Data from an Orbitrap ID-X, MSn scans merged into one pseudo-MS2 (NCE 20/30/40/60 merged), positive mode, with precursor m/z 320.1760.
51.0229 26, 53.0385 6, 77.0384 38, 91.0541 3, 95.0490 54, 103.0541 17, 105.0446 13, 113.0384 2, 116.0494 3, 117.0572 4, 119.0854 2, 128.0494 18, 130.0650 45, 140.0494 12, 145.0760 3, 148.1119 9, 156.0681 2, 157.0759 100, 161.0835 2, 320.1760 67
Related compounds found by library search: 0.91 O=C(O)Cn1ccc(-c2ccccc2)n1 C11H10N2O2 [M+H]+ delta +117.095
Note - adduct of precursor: [M+H]+
Empirical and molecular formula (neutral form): C20H21N3O
What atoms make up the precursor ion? C20H22N3O+
Which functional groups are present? amide; benzene ring; pyrazole
What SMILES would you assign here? c1ccccc1-c1ccn(CC(=O)Nc2c(C)cc(C)cc2C)n1
